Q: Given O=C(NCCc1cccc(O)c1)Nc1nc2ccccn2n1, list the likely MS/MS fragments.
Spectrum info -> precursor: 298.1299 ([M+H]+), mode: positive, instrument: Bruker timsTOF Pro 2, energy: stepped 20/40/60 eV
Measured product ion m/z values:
77.039 5 C6H5+
93.045 10
94.053 6
103.055 4 C8H7+
108.056 3
118.041 4 C6H4N3+
119.048 3 C8H7O+
121.065 14 C8H9O+
135.067 100 C6H7N4+
138.092 6 C8H12NO+
161.046 48 C7H5N4O+
298.130 40 C15H16N5O2+
